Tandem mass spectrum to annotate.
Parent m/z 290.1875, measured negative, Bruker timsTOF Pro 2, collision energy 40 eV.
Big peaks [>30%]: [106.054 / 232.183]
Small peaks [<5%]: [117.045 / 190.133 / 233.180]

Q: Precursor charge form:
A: [M-H]-
Q: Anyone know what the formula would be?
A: C16H25N3O2
Q: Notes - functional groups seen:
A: amide; alcohol; tertiary amine; aniline nitrogen; benzene ring; piperidine
Q: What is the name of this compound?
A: 2-hydroxy-N-(3-{[1-(propan-2-yl)piperidin-4-yl]amino}phenyl)acetamide
Q: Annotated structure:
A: CC(C)N1CCC(Nc2cccc(NC(=O)CO)c2)CC1
